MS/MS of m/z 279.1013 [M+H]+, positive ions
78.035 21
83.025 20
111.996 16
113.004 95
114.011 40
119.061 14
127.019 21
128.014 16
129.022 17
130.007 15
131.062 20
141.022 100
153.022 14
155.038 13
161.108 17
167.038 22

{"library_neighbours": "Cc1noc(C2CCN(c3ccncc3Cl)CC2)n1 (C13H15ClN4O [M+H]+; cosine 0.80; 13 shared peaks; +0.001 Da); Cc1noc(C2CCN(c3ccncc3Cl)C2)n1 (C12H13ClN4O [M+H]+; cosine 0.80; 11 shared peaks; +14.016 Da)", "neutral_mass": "278.0934", "candidate_formulas": "C5H17Cl2FN8 (+1.1 ppm), C6H14F4N6S (+1.2 ppm), C13H15ClN4O (+2.1 ppm), C12H15N4O2P (+2.7 ppm), C15H15FO4 (-5.1 ppm); 34 CHNOPSFCl formulas within 10 ppm", "formula": "C13H15ClN4O", "fragments": "167.038 C8H8ClN2+; 141.022 C6H6ClN2+; 114.011 C5H5ClN+; 83.025 C3H3N2O+; 78.035 C5H4N+", "smiles": "C1CCC(c2nc(C)no2)CN1c1ccncc1Cl", "instrument": "Bruker timsTOF Pro 2", "collision_energy": "60 eV", "ccs": "159.4"}
